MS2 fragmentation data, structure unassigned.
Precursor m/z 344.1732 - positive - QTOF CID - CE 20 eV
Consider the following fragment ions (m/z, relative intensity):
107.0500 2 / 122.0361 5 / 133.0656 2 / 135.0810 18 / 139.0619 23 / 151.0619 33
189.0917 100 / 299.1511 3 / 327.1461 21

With [M+H]+ as the ion type, we get M = 344.1732 - 1.0073 = 343.1659.
Only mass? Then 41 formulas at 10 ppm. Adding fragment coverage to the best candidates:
C15H26N3O4P -0.5 ppm, 100%
C14H22FN5O4 +1.0 ppm, 100%
C17H21N5O3 +4.3 ppm, 100%
C14H25N5O3S -5.5 ppm, 100%
C12H19F2N9O -6.2 ppm, 100%
Equal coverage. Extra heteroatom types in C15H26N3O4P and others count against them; C17H21N5O3 stands (+4.3 ppm, RDBE 10).
So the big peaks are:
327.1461 C17H19N4O3+, loss of ammonia (H3N)
189.0917 C12H13O2+, loss of C5H9N5O
151.0619 C6H7N4O+, loss of C11H15NO2
139.0619 C5H7N4O+, loss of C12H15NO2
135.0810 C9H11O+, loss of C8H11N5O2
122.0361 C5H4N3O+, loss of C12H18N2O2
Which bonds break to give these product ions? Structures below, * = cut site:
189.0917 *CC(Cc1ccc(OCC)cc1)C(*)=O
151.0619 *CNC(=O)c1nccnc1N
139.0619 *NC(=O)c1nccnc1N
135.0810 *Cc1ccc(OCC)cc1
The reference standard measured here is 3-[(3-aminopyrazin-2-yl)formamido]-2-[(4-ethoxyphenyl)methyl]propanamide, C17H21N5O3, CCOc1ccc(CC(CNC(=O)c2nccnc2N)C(N)=O)cc1.
